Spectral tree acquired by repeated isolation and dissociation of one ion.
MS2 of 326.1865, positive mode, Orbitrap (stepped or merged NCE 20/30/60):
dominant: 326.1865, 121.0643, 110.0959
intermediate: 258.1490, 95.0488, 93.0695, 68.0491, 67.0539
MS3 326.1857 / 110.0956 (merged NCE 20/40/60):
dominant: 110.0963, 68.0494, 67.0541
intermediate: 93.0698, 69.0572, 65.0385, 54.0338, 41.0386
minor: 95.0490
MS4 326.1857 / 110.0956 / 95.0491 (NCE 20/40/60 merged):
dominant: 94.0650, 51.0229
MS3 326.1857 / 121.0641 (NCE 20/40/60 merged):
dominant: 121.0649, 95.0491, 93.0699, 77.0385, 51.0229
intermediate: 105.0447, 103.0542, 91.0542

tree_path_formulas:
C19H24N3O2+, minus C12H12N2O2 gives C7H12N+
C19H24N3O2+, minus C11H15N3O gives C8H9O+
adduct: [M+H]+
formula: C19H23N3O2
smiles: C12CCC(CC(n3cccn3)C1)N2C(=O)C(C)Oc1ccccc1
